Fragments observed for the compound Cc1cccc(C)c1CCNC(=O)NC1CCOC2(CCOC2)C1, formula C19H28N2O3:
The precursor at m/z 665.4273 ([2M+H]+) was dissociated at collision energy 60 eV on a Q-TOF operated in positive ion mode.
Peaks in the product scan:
|MZ|Abundance|Annotation|
|:-:|:-:|:-:|
|67.055|2|C5H7+|
|74.061|13|C3H8NO+|
|93.070|5|C7H9+|
|95.087|9|C7H11+|
|97.066|6|C6H9O+|
|111.081|4|C7H11O+|
|114.092|3|C6H12NO+|
|123.081|6|C8H11O+|
|133.102|71|C10H13+|
|140.107|4|C8H14NO+|
|141.091|23|C8H13O2+|
|150.128|6|C10H16N+|
|158.118|100|C8H16NO2+|
|193.134|54|C11H17N2O+|
|197.059|3||
